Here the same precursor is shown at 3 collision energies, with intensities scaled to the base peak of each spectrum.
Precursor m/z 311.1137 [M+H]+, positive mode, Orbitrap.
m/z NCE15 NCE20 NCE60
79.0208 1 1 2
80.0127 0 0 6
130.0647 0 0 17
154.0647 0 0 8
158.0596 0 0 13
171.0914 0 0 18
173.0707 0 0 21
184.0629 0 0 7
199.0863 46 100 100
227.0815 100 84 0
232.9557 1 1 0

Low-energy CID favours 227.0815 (C13H11N2O2+), whereas high-energy CID favours 199.0863 (C12H11N2O+).
Which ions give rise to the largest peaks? 227.0815 C13H11N2O2+, 199.0863 C12H11N2O+, 173.0707 C10H9N2O+, 171.0914 C11H11N2+
Deduce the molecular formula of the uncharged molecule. C16H14N4O3
Connectivity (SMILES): n1(C(C)C(=O)Nc2ccon2)nc(-c2ccccc2)ccc1=O
